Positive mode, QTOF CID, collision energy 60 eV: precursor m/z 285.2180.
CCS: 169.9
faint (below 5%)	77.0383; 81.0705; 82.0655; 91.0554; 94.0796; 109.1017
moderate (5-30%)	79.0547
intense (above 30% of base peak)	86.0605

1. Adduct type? [M+H]+
2. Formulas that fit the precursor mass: C15H28N2O3 (+2.6 ppm), C13H25FN6 (-6.2 ppm), C15H28F4 (-7.0 ppm), C8H25FN8O2 (+8.0 ppm)
3. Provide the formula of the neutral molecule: C15H28N2O3
4. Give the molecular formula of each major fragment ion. 109.1017 C8H13+, 86.0605 C4H8NO+, 81.0705 C6H9+, 79.0547 C6H7+
5. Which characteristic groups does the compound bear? amide; secondary amine; morpholine
6. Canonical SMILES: CCOC1CC(NC(=O)C2COCCN2)C1(CC)CC
